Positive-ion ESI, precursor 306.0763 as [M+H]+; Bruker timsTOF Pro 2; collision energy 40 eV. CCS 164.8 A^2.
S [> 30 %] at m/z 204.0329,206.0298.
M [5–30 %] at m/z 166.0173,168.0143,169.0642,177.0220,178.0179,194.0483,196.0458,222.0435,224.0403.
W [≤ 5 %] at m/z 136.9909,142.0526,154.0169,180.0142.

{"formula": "C13H12ClN5O2", "smiles": "c1(N2CC(O)CC2c2nc(C)no2)ccc(Cl)c(C#N)n1"}
